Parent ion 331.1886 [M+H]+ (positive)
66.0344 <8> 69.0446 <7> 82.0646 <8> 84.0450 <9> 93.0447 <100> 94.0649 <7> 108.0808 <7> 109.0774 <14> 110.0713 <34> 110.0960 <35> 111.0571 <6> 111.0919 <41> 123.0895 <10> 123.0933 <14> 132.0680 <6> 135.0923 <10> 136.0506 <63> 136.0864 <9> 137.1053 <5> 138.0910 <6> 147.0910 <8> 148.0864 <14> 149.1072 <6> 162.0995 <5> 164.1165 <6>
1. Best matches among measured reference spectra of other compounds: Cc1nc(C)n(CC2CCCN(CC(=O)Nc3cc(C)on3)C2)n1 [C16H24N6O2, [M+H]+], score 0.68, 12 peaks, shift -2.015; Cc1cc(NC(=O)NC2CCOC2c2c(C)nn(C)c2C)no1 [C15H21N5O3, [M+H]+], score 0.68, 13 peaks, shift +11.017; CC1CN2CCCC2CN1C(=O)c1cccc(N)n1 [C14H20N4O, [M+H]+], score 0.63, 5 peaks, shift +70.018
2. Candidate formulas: C14H27N4O3P (-2.3 ppm), C16H22N6O2 (+2.7 ppm), C15H27ClN4O2 (-2.8 ppm), C8H27ClN10S (-4.9 ppm), C17H27FO5 (-8.9 ppm); 37 CHNOPSFCl formulas within 10 ppm
3. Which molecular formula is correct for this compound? C16H22N6O2
4. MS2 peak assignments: 148.0864 C8H10N3+, 136.0506 C6H6N3O+, 135.0923 C8H11N2+, 123.0933 C7H11N2+, 111.0919 C6H11N2+, 110.0713 C5H8N3+, 109.0774 C6H9N2+, 93.0447 C5H5N2+
5. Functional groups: urea; pyrazole; pyrimidine
6. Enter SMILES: Cc1nccc(NC(=O)NC2CCOC2c2c(C)nn(C)c2C)n1
7. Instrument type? Bruker timsTOF Pro 2
8. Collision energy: 60 eV
9. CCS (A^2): 177.6
